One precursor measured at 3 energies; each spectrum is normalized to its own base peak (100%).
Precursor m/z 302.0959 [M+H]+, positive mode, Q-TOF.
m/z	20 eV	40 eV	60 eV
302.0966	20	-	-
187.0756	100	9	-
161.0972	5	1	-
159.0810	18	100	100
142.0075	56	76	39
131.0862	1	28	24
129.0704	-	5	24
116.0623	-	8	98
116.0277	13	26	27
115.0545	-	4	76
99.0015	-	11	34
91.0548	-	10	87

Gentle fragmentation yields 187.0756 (C12H11O2+) as the main ion, while stronger fragmentation makes 159.0810 (C11H11O+) the main ion.
From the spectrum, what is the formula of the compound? C15H15N3O2S. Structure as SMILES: Cc1cc(C)c2c(CC(=O)Nc3nnc(C)s3)coc2c1. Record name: 2-(4,6-dimethyl-1-benzofuran-3-yl)-N-(5-methyl-1,3,4-thiadiazol-2-yl)acetamide.
